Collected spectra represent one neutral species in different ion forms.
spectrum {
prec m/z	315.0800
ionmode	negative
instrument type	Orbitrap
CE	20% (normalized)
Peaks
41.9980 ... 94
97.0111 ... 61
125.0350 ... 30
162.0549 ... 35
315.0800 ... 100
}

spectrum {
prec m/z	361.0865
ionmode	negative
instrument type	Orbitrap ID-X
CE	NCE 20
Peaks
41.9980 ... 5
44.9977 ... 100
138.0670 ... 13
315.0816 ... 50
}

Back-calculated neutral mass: 316.0873 from 315.0800 as [M-H]-; 316.0883 from 361.0865 as [M+HCOO]-.
- Formula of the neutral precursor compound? C16H16N2O3S
- Fragment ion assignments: from the [M-H]- precursor, 162.0549 C9H8NO2-, 97.0111 C5H5S-, 41.9980 CNO-
- 2D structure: Cc1csc(C(=O)NCc2ccc(-c3c(C)noc3C)o2)c1
